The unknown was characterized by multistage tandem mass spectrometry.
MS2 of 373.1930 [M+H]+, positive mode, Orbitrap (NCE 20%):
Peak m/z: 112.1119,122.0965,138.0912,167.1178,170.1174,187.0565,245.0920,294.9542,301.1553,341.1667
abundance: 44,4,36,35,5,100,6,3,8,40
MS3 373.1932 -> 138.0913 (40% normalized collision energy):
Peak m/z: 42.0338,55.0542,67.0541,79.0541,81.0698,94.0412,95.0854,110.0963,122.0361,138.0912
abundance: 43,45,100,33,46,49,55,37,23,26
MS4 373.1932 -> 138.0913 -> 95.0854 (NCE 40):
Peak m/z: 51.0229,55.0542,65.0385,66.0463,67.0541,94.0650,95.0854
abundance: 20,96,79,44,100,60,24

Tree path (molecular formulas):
C18H27F2N2O4+ -(C10H15F2NO3)-> C8H12NO+ -(CHNO)-> C7H11+
From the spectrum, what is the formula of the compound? C18H26F2N2O4. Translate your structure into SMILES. COc1ccc(CNC(=O)N2CCCC(C)(OC)CC2)cc1OC(F)F.
